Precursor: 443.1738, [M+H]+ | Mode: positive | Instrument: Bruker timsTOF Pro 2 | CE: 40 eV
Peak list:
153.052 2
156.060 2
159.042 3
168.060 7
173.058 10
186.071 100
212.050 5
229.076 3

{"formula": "C20H25F3N4O2S", "smiles": "CC(C)CC(NC(=O)Nc1nnc(C2CCOCC2)s1)c1cccc(C(F)(F)F)c1"}
